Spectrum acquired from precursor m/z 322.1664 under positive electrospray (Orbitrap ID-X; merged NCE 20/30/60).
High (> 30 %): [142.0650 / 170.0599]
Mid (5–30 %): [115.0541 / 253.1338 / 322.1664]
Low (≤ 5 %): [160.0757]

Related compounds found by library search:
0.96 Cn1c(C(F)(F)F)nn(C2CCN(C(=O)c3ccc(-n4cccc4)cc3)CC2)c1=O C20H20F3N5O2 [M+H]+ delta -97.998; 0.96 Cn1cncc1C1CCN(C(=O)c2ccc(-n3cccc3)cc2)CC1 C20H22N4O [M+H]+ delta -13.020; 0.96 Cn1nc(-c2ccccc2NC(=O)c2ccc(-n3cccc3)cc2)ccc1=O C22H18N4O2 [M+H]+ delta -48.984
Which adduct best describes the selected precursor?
[M+H]+
What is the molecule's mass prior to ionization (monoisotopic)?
321.1590
Candidate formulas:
C18H19N5O (+0.5 ppm), C10H23N7O3S (+2.5 ppm), C17H23NO5 (+4.7 ppm); 13 CHNOPSFCl formulas within 5 ppm
Empirical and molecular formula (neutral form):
C18H19N5O
Product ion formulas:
253.1338 C16H17N2O+; 170.0599 C11H8NO+; 142.0650 C10H8N+
What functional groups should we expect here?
amide; benzene ring; pyrrolidine
SMILES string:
O=C(c1ccc(-n2cccc2)cc1)N1CCCC1Cn1nccn1
Identify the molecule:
2-({1-[4-(1H-pyrrol-1-yl)benzoyl]pyrrolidin-2-yl}methyl)-2H-1,2,3-triazole
